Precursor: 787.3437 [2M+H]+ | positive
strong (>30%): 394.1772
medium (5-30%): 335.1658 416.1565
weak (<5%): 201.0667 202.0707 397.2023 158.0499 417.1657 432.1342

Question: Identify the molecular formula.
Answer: C22H23N3O4
Question: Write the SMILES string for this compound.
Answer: COC(=O)C(C)(C)c1ccc(NC(=O)c2ccn(-c3cccc(OC)c3)n2)cc1
Question: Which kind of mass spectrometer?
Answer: Bruker timsTOF Pro 2
Question: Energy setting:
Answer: 40 eV
Question: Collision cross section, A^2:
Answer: 279.1
